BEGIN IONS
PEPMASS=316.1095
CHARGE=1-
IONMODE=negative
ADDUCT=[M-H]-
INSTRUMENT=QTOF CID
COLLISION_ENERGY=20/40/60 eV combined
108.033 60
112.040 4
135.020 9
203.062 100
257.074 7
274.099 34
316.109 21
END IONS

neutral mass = 317.1176
precursor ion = C16H15FN3O3-
fragments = 274.099 C14H13FN3O2-; 257.074 C14H10FN2O2-; 203.062 C11H8FN2O-; 135.020 C6H3N2O2-; 108.033 C5H4N2O-
neutral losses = C2H2O (ketene) to 274.099
formula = C16H16FN3O3
rdbe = 10
groups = amide; benzene ring; pyridine; aryl fluoride
name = 2-acetamido-N-[5-(4-fluorophenoxy)pyridin-2-yl]propanamide
smiles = CC(=O)NC(C)C(=O)Nc1ccc(Oc2ccc(F)cc2)cn1
